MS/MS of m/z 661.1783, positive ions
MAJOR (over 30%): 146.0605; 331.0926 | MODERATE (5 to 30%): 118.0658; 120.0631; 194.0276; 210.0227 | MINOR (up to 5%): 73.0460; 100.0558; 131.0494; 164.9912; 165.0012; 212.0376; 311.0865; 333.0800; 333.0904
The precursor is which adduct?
[2M+H]+
Write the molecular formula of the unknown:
C14H16F2N2O3S
Compute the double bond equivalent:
7
Which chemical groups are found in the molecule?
lactam, sulfonamide, benzene ring
Structure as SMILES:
O=C1NCCc2ccc(S(=O)(=O)N(CC(F)F)C3CC3)cc21
Instrument:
Bruker timsTOF Pro 2
Collision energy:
60 eV
Collision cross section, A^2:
235.8
